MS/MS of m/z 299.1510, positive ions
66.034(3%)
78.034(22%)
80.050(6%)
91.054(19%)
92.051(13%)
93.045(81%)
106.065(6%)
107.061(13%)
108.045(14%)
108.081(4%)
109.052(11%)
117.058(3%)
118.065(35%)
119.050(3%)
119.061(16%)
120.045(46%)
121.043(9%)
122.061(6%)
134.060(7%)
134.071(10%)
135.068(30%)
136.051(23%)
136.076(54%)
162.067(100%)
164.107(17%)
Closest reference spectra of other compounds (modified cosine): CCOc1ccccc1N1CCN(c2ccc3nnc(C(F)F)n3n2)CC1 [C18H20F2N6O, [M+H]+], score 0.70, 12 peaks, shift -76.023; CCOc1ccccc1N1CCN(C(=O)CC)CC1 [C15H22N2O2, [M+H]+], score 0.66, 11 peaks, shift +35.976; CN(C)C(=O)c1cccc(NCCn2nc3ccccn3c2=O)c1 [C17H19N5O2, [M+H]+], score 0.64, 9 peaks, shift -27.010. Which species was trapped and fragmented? [M+H]+. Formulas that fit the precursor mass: C11H21F3N4S (-0.6 ppm), C10H24Cl2N6 (-0.8 ppm), C16H18N4O2 (+2.5 ppm), C12H26O6S (-4.3 ppm), C14H28Cl2O2 (-9.8 ppm); 29 CHNOPSFCl formulas within 10 ppm. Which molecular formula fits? C16H18N4O2. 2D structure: CCOc1ccccc1NCCn1nc2ccccn2c1=O. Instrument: Bruker timsTOF Pro 2. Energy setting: 40 eV. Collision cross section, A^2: 169.8.
